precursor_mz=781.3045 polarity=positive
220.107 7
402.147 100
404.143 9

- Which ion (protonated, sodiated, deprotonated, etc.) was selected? [2M+Na]+
- What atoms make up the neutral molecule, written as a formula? C18H25N3O4S
- Looking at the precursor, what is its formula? C36H50N6NaO8S2+
- Output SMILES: CC(C)c1nnc(C2CN(S(=O)(=O)CC(C)c3ccccc3)CCO2)o1
- Compound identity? 4-(2-phenylpropanesulfonyl)-2-[5-(propan-2-yl)-1,3,4-oxadiazol-2-yl]morpholine
- Instrument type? Bruker timsTOF Pro 2
- Collision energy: 60 eV
- Collision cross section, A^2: 272.4
